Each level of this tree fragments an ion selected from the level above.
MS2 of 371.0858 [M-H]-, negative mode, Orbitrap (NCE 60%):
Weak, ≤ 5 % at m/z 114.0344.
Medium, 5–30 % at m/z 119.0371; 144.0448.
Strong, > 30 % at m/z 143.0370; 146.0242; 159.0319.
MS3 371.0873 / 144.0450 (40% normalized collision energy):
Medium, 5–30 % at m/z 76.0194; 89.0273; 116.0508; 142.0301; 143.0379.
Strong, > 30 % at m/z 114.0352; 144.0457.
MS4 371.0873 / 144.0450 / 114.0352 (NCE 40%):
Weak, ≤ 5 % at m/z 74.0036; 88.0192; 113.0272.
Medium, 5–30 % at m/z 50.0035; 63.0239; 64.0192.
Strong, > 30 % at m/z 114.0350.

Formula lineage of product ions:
C19H16FN2O3S-, minus C10H10FNO2S gives C9H6NO-, minus CH2O gives C8H4N-
1. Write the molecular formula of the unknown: C19H17FN2O3S
2. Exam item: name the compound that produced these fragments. 6-[(6-fluoro-8-methyl-1,2,3,4-tetrahydroisoquinolin-2-yl)sulfonyl]-1,2-dihydroquinolin-2-one
3. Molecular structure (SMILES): Cc1cc(F)cc2c1CN(S(=O)(=O)c1ccc3[nH]c(=O)ccc3c1)CC2
